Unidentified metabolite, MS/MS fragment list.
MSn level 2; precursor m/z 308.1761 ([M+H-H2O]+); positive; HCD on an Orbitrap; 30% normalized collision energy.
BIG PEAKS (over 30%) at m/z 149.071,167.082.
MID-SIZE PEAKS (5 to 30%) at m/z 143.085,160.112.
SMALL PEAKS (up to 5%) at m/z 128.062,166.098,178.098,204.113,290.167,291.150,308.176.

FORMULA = C19H23N3O2
SMILES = O=C(NCC1(C(O)c2ccccc2)CC1)c1n[nH]c2c1CCCC2
